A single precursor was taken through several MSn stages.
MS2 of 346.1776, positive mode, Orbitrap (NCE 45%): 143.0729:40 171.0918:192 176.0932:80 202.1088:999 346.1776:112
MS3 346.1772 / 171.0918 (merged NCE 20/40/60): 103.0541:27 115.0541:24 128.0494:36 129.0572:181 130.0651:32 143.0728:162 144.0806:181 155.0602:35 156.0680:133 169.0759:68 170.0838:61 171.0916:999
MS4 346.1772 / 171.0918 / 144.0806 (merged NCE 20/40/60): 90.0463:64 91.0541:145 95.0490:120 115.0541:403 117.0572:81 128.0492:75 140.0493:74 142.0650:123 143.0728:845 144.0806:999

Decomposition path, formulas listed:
C19H20N7+, minus C8H9N5 gives C11H11N2+, minus CHN gives C10H10N+
Which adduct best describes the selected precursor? [M+H]+
Which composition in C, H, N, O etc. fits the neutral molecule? C19H19N7
Any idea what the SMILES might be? C1CN(c2ccnc3ccccc23)CCN1c1ncnc2ncn(C)c12
